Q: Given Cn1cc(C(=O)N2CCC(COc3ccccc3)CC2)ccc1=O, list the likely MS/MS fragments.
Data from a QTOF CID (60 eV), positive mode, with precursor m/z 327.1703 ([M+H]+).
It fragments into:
Mass	Height	Annotation
136.077	100
165.103	75	C9H13N2O+
123.069	66	C7H9NO+
109.053	57	C6H7NO+
94.029	51	C5H4NO+
138.056	30	C7H8NO2+
108.045	30	C6H6NO+
80.050	21	C5H6N+
165.067	17	C8H9N2O2+
98.097	16	C6H12N+
148.076	16
136.040	15	C7H6NO2+
CCS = 188.0
